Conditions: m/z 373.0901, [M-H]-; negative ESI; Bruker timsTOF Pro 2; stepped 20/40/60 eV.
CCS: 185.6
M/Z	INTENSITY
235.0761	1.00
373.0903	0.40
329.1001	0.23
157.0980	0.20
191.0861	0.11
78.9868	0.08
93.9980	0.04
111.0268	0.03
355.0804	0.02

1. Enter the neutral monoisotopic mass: 374.0970
2. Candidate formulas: C11H10F4N10O (-0.4 ppm), C15H22N2O5S2 (+1.0 ppm), C17H19N4O2PS (+2.0 ppm); 147 CHNOPSFCl formulas within 10 ppm
3. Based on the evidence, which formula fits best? C15H22N2O5S2
4. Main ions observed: 329.1001 C14H21N2O3S2-, 235.0761 C8H15N2O4S-, 191.0861 C7H15N2O2S-, 157.0980 C7H13N2O2-, 111.0268 C6H7S-, 93.9980 CH4NO2S-, 78.9868 CH3O2S-
5. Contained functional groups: carboxylic acid, amide, sulfonamide, piperidine, thiophene
6. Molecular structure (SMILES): CC(C(=O)N(CC(=O)O)C1CCN(S(C)(=O)=O)CC1)c1cccs1
